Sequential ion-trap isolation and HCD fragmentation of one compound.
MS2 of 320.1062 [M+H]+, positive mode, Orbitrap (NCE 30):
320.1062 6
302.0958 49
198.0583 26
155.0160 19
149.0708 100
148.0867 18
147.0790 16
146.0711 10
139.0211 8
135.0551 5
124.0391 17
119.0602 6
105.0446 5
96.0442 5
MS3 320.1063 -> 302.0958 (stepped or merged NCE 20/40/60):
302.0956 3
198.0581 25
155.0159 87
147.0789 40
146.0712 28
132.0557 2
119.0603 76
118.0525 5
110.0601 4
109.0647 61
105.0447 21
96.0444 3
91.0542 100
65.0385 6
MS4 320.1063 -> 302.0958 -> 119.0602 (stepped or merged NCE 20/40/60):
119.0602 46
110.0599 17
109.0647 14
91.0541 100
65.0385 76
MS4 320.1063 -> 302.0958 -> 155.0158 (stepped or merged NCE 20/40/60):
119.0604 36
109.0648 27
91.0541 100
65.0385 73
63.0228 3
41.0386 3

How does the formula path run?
C15H18N3O3S+ -(H2O)-> C15H16N3O2S+ -(C8H9NO2S)-> C7H7N2+
C15H18N3O3S+ -(H2O)-> C15H16N3O2S+ -(C8H9N3)-> C7H7O2S+
Elemental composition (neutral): C15H17N3O3S
In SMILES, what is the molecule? Cc1ccc(S(=O)(=O)NCCNC(=O)c2ccccn2)cc1
